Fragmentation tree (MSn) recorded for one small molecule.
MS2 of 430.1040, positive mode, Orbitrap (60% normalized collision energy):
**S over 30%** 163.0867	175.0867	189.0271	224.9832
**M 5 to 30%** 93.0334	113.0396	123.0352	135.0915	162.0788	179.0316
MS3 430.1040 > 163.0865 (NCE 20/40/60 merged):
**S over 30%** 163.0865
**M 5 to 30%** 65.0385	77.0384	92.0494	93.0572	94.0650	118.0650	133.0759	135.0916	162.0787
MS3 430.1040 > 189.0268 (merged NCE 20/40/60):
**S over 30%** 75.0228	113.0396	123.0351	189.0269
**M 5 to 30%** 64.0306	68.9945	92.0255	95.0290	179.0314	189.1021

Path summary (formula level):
C18H19F3N3O4S+ -(C9H8F3NO3S)-> C9H11N2O+
Q: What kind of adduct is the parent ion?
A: [M+H]+
Q: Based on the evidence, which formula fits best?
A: C18H18F3N3O4S
Q: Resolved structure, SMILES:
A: Cc1nn(CCNS(=O)(=O)c2ccc(OC(F)(F)F)cc2)c(C)c1-c1ccco1
